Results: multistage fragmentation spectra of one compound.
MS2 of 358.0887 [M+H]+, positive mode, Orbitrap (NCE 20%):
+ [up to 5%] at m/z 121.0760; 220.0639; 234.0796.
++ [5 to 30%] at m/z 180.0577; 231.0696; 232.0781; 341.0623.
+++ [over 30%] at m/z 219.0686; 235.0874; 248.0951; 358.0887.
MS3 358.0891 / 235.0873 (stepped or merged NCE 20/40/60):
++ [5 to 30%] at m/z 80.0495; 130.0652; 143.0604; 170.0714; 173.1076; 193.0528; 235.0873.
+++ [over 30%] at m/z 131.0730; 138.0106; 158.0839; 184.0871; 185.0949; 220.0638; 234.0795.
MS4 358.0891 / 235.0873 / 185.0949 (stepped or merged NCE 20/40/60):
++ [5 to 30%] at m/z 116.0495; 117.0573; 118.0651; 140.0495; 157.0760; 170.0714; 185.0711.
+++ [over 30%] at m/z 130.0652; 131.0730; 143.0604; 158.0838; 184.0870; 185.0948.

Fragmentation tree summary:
C17H17ClN5S+, minus C5H3N2S gives C12H14ClN3+, minus CH3Cl gives C11H11N3+
What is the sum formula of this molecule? C17H16ClN5S. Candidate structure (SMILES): CC(C)c1c(NCc2nc(C#N)cs2)cnn1-c1ccccc1Cl.
